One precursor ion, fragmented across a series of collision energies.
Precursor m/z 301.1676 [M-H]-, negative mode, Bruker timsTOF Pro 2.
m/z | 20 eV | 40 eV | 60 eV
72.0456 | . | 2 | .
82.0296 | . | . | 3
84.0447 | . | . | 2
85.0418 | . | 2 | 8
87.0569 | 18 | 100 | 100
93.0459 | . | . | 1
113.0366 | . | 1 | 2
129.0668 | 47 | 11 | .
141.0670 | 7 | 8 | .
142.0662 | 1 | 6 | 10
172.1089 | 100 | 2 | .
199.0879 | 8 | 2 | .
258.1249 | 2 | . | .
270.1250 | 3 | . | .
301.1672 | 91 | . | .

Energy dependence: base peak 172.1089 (C7H14N3O2-) at low CE -> 87.0569 (C3H7N2O-) at high CE.
FORMULA: C16H22N4O2
SMILES: CNCCC(=O)NC(Cc1c[nH]c2ccccc12)C(=O)NC
